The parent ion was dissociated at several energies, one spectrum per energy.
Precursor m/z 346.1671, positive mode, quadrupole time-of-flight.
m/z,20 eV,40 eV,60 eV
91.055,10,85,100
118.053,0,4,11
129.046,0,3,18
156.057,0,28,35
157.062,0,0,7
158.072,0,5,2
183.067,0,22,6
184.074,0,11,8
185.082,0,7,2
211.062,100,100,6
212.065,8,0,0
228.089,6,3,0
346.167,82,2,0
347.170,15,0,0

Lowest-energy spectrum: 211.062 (C11H7N4O+) on top. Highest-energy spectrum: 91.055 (C7H7+) on top.
- Selected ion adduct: [M+H]+
- Give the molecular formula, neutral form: C20H19N5O
- Annotation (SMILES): CC(CNC(=O)c1ccc(-n2ncc(C#N)c2N)cc1)c1ccccc1
